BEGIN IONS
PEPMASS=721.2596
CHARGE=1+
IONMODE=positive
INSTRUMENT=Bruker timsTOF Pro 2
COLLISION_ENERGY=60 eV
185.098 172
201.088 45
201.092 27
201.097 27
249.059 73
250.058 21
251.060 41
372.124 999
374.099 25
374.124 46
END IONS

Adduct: [2M+Na]+
Formula: C18H23NO4S
Fragments: 372.124 C18H23NNaO4S+
Smiles: CCCOc1ccc2cc(S(=O)(=O)NCC3CCCO3)ccc2c1
